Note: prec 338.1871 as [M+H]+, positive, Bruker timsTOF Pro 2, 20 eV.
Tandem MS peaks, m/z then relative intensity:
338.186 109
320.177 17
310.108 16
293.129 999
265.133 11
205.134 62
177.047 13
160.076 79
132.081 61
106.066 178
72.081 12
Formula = C20H23N3O2
Name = N,N-dimethyl-2-{2-[(2-oxo-1-phenylpyrrolidin-3-yl)amino]phenyl}acetamide
Smiles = CN(C)C(=O)Cc1ccccc1NC1CCN(c2ccccc2)C1=O
